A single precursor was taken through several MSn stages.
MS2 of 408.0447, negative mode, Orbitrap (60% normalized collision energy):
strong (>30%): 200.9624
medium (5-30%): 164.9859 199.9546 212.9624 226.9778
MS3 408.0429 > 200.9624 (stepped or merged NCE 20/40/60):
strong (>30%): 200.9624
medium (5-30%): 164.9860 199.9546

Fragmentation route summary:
C19H17Cl3N3O- -(C12H14ClN)-> C7H3Cl2N2O-
Name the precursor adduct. [M-H]-. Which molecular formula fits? C19H18Cl3N3O. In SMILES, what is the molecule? O=c1[nH]c2cc(Cl)c(Cl)cc2n1C1CCN(Cc2ccc(Cl)cc2)CC1.
